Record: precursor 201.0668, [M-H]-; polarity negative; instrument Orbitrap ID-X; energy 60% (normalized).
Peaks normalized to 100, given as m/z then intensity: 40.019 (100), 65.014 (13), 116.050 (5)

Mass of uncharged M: 202.0742
Elemental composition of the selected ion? C11H9N2O2-
Assign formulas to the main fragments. 65.014 C3HN2-
Note: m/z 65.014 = C3HN2-
Seeing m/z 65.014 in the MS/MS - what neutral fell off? C8H8O2
Which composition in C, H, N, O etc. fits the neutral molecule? C11H10N2O2
Compute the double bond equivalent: 8
Substructure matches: carboxylic acid, benzene ring, pyrazole
SMILES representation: Cc1ccccc1-c1cc(C(=O)O)[nH]n1
Name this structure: 3-(2-methylphenyl)-1H-pyrazole-5-carboxylic acid
